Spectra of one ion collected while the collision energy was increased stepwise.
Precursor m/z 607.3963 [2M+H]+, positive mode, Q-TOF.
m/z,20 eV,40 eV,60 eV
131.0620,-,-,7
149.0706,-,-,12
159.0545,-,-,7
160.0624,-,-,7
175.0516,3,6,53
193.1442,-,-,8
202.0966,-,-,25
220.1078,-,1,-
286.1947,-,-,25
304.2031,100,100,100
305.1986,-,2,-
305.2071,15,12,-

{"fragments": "304.2031 C17H26N3O2+, 286.1947 C17H24N3O+, 175.0516 C9H7N2O2+", "formula": "C17H25N3O2", "smiles": "CCC(CC)CN(CC)C(=O)c1ccc2[nH]c(CO)nc2c1"}
